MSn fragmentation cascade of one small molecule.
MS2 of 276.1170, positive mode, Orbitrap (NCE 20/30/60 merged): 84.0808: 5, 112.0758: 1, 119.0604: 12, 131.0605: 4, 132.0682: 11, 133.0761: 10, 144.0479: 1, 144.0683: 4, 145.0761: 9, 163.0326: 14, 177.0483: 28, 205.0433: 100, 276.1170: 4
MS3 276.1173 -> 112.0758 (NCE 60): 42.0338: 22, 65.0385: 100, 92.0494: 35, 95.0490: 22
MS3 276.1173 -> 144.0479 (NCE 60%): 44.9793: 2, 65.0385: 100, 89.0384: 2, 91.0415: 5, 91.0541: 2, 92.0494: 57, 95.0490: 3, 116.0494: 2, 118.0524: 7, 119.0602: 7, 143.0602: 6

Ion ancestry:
C14H18N3OS+ -(C8H8N2S)-> C6H10NO+
C14H18N3OS+ -(C8H8N2)-> C6H10NOS+
What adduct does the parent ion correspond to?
[M+H]+
Best-fit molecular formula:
C14H17N3OS
Proposed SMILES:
CC1CN(C(=O)CSc2nc3ccccc3n2C)C1
